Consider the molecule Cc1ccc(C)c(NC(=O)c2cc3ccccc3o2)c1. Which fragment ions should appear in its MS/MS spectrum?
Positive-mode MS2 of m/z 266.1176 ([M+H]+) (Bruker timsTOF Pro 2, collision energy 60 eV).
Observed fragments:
63.0227, 24
77.0384, 96 "C6H5+"
79.0543, 55
89.0386, 999 "C7H5+"
91.0540, 41 "C7H7+"
103.0546, 42 "C8H7+"
105.0699, 42 "C8H9+"
120.0811, 24 "C8H10N+"
145.0288, 227 "C9H5O2+"
Collision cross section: 163.4
